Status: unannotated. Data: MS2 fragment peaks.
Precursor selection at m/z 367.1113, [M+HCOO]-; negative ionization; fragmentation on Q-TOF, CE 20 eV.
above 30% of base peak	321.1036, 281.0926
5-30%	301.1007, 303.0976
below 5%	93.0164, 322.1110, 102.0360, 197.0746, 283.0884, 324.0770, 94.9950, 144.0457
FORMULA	C16H16F2N2O3
SMILES	O=C(CCc1ncc(-c2ccccc2)o1)N1CC(O)(C(F)F)C1
